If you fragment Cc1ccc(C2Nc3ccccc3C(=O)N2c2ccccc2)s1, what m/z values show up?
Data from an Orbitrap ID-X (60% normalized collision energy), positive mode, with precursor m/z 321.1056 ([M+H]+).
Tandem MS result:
strong (>30%): 130.0286 228.0481
medium (5-30%): 77.0383 95.0488 120.0442 200.0529
weak (<5%): 44.9792 105.0333 105.0444 125.0053 129.0697 150.0006 167.0729 199.0451
